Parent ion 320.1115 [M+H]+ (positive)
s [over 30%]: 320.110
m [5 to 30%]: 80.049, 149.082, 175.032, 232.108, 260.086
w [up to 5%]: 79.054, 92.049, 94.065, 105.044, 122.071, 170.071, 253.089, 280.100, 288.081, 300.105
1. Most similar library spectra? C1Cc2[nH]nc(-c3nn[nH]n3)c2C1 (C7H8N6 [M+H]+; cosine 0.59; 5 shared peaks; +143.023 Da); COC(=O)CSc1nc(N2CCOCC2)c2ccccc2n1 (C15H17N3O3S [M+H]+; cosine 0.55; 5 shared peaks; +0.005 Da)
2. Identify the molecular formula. C15H12F3N5
3. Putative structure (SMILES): FC(F)(F)c1cccc(Nc2c3c(nc4ncnn24)CCC3)c1
4. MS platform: Orbitrap ID-X
5. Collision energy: NCE 20/60 merged
